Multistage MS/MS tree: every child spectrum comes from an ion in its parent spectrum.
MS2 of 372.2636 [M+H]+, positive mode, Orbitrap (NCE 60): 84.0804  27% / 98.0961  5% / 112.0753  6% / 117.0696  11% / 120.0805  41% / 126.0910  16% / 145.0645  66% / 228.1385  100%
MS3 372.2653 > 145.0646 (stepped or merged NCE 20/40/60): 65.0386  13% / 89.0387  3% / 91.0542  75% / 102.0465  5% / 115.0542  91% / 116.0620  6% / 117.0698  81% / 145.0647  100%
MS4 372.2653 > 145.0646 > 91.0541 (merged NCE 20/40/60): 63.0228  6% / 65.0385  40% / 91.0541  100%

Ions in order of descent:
C22H34N3O2+ -(C12H25N3O)-> C10H9O+ -(C3H2O)-> C7H7+
Question: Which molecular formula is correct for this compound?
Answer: C22H33N3O2
Question: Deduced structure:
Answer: CC(=O)NC(CC(=O)N1CCCC1CN1CCCCC1)c1ccc(C)cc1
